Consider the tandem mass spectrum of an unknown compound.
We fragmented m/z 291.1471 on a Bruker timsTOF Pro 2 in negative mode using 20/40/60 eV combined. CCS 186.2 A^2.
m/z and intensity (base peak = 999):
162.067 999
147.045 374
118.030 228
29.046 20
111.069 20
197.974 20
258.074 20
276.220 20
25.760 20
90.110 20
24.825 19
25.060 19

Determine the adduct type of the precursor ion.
[M-H]-
Assigned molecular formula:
C14H20N4O3
Tentative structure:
CCC(COC)NC(=O)Nc1cc(-c2ccco2)nn1C
